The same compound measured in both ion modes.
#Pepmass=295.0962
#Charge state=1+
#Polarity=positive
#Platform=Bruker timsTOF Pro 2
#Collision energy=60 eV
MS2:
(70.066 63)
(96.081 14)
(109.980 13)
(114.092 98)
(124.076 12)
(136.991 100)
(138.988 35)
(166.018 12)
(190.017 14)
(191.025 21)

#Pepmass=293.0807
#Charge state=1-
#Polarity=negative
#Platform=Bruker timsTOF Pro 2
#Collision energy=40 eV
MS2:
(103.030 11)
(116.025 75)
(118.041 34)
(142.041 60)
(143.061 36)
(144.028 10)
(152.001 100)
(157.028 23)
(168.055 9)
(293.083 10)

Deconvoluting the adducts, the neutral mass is 294.0889 from 295.0962 as [M+H]+; 294.0880 from 293.0807 as [M-H]-.
formula	C13H15ClN4O2
fragments	from the [M+H]+ precursor, 190.017 C9H5ClN3+, 136.991 C6H2ClN2+, 114.092 C6H12NO+, 96.081 C6H10N+, 70.066 C4H8N+
smiles	OCCN1CCCC(Nc2ncc(C#N)cc2Cl)C1=O
